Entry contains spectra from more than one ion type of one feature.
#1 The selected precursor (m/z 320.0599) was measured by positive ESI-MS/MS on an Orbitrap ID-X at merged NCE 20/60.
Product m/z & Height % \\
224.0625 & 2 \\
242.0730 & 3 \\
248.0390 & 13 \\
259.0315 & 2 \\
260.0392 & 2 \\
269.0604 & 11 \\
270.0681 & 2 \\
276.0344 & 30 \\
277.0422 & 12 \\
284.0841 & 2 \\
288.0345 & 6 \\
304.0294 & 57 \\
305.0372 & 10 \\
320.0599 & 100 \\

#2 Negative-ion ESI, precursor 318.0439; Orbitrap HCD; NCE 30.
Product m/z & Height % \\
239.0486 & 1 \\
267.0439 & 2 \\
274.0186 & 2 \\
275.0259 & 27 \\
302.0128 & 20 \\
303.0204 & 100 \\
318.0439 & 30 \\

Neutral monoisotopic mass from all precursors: 319.0526 from 320.0599 as [M+H]+, 319.0512 from 318.0439 as [M-H]-.
{"formula": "C15H11ClFN3O2", "fragments": "from the [M-H]- precursor, 303.0204 C14H7ClFN3O2-; 302.0128 C14H6ClFN3O2-", "class": "Diazanaphthalenes / Benzodiazines", "smiles": "COc1cc2ncnc(Nc3ccc(F)c(Cl)c3)c2cc1O"}
